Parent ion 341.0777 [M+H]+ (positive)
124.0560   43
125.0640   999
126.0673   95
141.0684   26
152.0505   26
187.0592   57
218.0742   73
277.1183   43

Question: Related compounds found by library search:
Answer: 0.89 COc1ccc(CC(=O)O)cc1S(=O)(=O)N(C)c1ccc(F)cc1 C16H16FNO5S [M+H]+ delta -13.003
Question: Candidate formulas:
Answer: C15H14F2N2O3S (+3.2 ppm), C11H14F2N2O8 (-4.1 ppm), C9H14ClF5N4O2 (-6.2 ppm), C9H19F2O9P (-9.0 ppm); 115 CHNOPSFCl formulas within 10 ppm
Question: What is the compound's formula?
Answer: C15H14F2N2O3S
Question: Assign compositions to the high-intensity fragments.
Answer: 124.0560 C7H7FN+
Question: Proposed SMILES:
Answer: CC(=O)Nc1cc(S(=O)(=O)Nc2ccc(F)c(C)c2)ccc1F
Question: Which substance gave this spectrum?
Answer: N-{2-fluoro-5-[(4-fluoro-3-methylphenyl)sulfamoyl]phenyl}acetamide
Question: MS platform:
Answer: Bruker timsTOF Pro 2
Question: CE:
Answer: 20 eV
Question: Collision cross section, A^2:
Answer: 180.6
